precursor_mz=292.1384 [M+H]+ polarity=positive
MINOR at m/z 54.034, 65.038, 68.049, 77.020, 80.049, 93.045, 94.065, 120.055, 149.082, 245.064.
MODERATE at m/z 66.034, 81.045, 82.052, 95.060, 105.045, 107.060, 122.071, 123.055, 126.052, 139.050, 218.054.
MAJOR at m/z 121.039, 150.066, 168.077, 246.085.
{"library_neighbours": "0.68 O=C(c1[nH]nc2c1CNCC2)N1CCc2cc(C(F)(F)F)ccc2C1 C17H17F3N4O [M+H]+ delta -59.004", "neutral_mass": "291.1307", "formula": "C11H16F3N5O", "fragments": "246.085 C10H11F3N3O+, 218.054 C8H7F3N3O+, 150.066 C7H8N3O+, 122.071 C6H8N3+, 121.039 C6H5N2O+, 105.045 C6H5N2+, 95.060 C5H7N2+, 81.045 C4H5N2+", "rdbe": "5", "smiles": "NCCC(NC(=O)c1n[nH]c2c1CNCC2)C(F)(F)F", "instrument": "Orbitrap ID-X", "collision_energy": "60% (normalized)"}
